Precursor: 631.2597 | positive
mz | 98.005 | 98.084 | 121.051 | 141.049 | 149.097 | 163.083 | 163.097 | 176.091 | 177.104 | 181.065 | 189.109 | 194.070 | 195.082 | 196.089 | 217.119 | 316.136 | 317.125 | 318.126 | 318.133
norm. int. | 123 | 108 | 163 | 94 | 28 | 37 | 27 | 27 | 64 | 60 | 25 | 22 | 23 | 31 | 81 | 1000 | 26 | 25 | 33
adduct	[2M+H]+
formula	C14H17N7S
smiles	C1CN(c2ccc3nncn3n2)C(C)CN1Cc1cscn1
name	2-methyl-4-[(1,3-thiazol-4-yl)methyl]-1-{[1,2,4]triazolo[4,3-b]pyridazin-6-yl}piperazine
instrument	Bruker timsTOF Pro 2
collision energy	60 eV
ccs	282.0
